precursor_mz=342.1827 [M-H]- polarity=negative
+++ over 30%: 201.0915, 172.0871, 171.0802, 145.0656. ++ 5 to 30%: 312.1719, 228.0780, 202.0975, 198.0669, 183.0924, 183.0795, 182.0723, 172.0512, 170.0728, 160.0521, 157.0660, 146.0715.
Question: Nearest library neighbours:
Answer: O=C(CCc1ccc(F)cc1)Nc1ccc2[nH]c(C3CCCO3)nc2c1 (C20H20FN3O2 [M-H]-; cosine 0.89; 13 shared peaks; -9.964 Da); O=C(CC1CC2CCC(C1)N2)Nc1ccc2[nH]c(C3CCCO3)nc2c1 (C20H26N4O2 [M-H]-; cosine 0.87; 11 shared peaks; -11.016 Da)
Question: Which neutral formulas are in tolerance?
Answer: C11H27ClFN7O2 (+0.3 ppm), C19H25N3O3 (+1.1 ppm), C14H28F3N3OS (-1.6 ppm), C9H26FN9O2S (-4.2 ppm), C16H29N3O3S (-8.7 ppm); 38 CHNOPSFCl formulas within 10 ppm
Question: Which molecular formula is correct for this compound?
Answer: C19H25N3O3
Question: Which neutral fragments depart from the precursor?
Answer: CH2O (formaldehyde) to 312.1719
Question: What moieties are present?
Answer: amide; benzene ring; imidazole
Question: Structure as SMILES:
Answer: O=C(CCC1CCCCO1)Nc1ccc2[nH]c(C3CCCO3)nc2c1
Question: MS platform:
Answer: Bruker timsTOF Pro 2
Question: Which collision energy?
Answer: 60 eV
Question: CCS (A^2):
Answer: 186.5
